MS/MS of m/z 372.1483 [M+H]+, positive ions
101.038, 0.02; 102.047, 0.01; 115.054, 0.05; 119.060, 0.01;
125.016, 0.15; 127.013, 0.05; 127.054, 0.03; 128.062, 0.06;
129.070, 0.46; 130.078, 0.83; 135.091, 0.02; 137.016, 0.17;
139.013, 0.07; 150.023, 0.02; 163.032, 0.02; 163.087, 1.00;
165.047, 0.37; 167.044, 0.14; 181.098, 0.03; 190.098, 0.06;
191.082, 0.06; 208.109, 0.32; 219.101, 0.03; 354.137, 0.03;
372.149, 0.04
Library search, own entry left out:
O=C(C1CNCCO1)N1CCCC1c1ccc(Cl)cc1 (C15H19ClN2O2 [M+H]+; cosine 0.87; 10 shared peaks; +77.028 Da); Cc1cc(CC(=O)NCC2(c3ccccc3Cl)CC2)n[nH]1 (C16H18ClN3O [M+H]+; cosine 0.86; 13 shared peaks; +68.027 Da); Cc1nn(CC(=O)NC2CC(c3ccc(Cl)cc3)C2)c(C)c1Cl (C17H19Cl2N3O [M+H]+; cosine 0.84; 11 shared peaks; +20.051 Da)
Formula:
C20H22ClN3O2
Key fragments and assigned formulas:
208.109 C10H14N3O2+; 165.047 C10H10Cl+; 163.087 C9H11N2O+; 137.016 C8H6Cl+; 130.078 C10H10+; 129.070 C10H9+; 128.062 C10H8+; 125.016 C7H6Cl+
Structure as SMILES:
O=C(NCC1(c2ccccc2Cl)CC1)c1cc(N2CCOCC2)ccn1
Which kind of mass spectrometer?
Bruker timsTOF Pro 2
CE:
40 eV
Collision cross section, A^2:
187.9
